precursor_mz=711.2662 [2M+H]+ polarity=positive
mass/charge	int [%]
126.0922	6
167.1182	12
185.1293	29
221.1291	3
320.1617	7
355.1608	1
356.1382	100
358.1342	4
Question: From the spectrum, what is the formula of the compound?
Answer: C16H22ClN3O4
Question: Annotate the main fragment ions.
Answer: 221.1291 C12H17N2O2+; 185.1293 C9H17N2O2+; 167.1182 C9H15N2O+; 126.0922 C7H12NO+
Question: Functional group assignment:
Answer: amide, pyrrolidine, aryl chloride
Question: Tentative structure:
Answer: CNC(=O)C12CCOCC1CN(C(=O)CCc1c(C)noc1Cl)C2
Question: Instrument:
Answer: Bruker timsTOF Pro 2
Question: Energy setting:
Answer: 20/40/60 eV combined
Question: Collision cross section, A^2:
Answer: 251.7
